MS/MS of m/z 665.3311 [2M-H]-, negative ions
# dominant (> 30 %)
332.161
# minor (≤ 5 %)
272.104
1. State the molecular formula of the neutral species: C17H23N3O4
2. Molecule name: (2S,5R)-5-[4-(2-methoxyphenyl)piperazine-1-carbonyl]pyrrolidine-2-carboxylic acid
3. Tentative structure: COc1ccccc1N1CCN(C(=O)C2CCC(C(=O)O)N2)CC1
4. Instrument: Bruker timsTOF Pro 2
5. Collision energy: 40 eV
6. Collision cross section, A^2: 251.5
